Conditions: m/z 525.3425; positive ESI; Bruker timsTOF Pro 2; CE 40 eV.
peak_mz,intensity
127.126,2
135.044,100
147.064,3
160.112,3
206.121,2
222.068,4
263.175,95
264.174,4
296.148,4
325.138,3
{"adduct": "[2M+H]+", "formula": "C15H22N2O2", "smiles": "Cc1ccc(O)cc1C(=O)N1CC(C)N(C)CC1C"}
